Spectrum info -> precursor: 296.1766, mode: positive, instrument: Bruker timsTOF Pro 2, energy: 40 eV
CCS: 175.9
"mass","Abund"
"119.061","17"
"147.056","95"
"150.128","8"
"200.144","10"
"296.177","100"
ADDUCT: [M+H]+
FORMULA: C18H21N3O
PRECURSOR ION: C18H22N3O+
FRAGMENTS: 150.128 C10H16N+; 147.056 C8H7N2O+; 119.061 C7H7N2+
SMILES: CC12CN(C(=O)c3ccc4nccn4c3)CC1C1CCC2C1
